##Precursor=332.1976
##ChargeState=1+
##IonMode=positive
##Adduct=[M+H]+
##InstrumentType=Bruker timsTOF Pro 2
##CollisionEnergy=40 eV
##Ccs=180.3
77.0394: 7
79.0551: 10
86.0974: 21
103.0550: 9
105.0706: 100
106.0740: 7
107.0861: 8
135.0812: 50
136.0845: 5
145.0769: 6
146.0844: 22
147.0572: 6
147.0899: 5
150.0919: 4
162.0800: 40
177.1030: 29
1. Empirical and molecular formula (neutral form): C18H25N3O3
2. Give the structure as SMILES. COc1ccc(C)cc1Cc1noc(C(CC(C)C)NC(C)=O)n1
3. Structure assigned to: N-[(1S)-1-{3-[(2-methoxy-5-methylphenyl)methyl]-1,2,4-oxadiazol-5-yl}-3-methylbutyl]acetamide
